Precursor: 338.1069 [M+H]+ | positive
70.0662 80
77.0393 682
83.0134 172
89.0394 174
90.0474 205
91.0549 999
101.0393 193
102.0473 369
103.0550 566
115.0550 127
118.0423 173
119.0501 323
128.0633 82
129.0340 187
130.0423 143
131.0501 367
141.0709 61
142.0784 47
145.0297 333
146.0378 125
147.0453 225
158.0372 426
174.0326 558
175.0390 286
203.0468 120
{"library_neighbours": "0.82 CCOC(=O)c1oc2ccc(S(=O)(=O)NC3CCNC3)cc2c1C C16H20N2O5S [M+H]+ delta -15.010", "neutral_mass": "337.0984", "formula": "C16H19NO5S", "fragments": "158.0372 C10H6O2+, 131.0501 C9H7O+, 103.0550 C8H7+, 102.0473 C8H6+, 77.0393 C6H5+", "smiles": "C1CC1(C)NS(=O)(=O)c1ccc2oc(C(=O)OCC)c(C)c2c1", "instrument": "Bruker timsTOF Pro 2", "collision_energy": "60 eV", "ccs": "183.4"}
